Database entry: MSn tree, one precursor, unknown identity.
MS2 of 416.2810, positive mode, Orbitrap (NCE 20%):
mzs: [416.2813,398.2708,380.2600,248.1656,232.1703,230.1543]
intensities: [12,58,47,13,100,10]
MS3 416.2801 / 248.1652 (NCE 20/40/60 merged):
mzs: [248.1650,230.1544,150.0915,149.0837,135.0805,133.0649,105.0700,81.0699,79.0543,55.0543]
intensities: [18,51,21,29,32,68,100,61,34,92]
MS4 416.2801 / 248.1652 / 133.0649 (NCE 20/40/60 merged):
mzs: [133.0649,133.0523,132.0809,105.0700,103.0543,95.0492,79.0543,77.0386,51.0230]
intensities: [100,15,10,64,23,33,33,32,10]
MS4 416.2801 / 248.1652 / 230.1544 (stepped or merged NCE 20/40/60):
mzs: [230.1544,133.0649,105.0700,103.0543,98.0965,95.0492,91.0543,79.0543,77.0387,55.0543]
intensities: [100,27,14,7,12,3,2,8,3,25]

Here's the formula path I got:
C25H38NO4+, minus C10H16O2 gives C15H22NO2+, minus C6H13NO gives C9H9O+
C25H38NO4+, minus C10H16O2 gives C15H22NO2+, minus H2O gives C15H20NO+
Adduct	[M+H]+
Formula	C25H37NO4
Class	Benzenoids > Benzene and substituted derivatives > Benzyl alcohols
Smiles	OCc1cc(C(O)CNCCCCCCOCCCCc2ccccc2)ccc1O
Name	salmeterol
